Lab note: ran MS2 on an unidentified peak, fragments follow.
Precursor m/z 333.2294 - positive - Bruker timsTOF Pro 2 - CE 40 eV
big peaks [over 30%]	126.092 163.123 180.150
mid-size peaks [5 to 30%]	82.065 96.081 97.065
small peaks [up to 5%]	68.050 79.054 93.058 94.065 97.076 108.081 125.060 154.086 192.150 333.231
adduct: [M+H]+
formula: C18H28N4O2
smiles: Cn1ccnc1CC1CCN(C(=O)C23CCOCC2CNC3)CC1
name: 1-[(3aS,7aS)-octahydropyrano[3,4-c]pyrrole-7a-carbonyl]-4-[(1-methyl-1H-imidazol-2-yl)methyl]piperidine
